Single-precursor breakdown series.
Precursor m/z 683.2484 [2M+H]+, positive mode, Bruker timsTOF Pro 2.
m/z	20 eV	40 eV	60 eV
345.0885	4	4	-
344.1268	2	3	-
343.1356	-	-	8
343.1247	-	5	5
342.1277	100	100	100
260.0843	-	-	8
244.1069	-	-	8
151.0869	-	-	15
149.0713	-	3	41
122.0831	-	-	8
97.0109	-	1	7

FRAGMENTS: 151.0869 C8H11N2O+; 149.0713 C8H9N2O+
FORMULA: C18H19N3O2S
SMILES: CN(C)c1ccc(C(=O)N(Cc2ccco2)Cc2cccs2)cn1
